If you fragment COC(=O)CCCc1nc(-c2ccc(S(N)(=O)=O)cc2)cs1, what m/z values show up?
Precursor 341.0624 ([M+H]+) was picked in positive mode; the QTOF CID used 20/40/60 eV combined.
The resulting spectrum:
<peaks>
281.0420 Th / 100.0 (C12H13N2O2S2+)
309.0368 Th / 96.7 (C13H13N2O3S2+)
341.0630 Th / 53.5 (C14H17N2O4S2+)
201.0611 Th / 46.9
200.0534 Th / 24.0 (C12H10NS+)
134.0190 Th / 20.8
212.9917 Th / 10.1
254.0181 Th / 6.8 (C10H10N2O2S2+)
175.0455 Th / 6.7 (C10H9NS+)
253.0109 Th / 5.9 (C10H9N2O2S2+)
173.0301 Th / 5.0
174.0374 Th / 4.5 (C10H8NS+)
187.0452 Th / 4.5
133.0114 Th / 3.6
267.0262 Th / 3.3 (C11H11N2O2S2+)
188.0523 Th / 2.9 (C11H10NS+)
</peaks>
